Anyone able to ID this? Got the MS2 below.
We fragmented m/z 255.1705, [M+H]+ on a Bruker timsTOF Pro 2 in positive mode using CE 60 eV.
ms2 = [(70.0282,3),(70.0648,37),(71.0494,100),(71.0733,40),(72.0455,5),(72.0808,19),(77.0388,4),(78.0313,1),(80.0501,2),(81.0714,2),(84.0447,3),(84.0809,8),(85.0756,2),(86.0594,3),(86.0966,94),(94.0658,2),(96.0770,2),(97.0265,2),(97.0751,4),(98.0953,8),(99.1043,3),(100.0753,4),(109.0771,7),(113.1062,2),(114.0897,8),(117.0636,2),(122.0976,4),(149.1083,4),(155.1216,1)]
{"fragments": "86.0966 C5H12N+; 71.0733 C4H9N+; 71.0494 C4H7O+", "formula": "C13H22N2O3", "rdbe": "4", "groups": "amide, lactam, piperazine", "smiles": "CC1C(C)N(C(=O)C2CCCO2)C(C)C(=O)N1C"}
